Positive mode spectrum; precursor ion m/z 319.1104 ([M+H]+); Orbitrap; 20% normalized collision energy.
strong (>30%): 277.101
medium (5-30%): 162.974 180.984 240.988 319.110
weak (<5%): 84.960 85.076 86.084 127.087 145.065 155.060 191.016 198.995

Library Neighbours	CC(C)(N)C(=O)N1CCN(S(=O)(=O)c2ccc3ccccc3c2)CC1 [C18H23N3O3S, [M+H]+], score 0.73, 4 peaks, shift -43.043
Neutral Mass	318.1038
Formula	C16H18N2O3S
Rdbe	9
Smiles	CC(=O)N1CCN(S(=O)(=O)c2cccc3ccccc23)CC1
Name	1-acetyl-4-(naphthylsulfonyl)piperazine
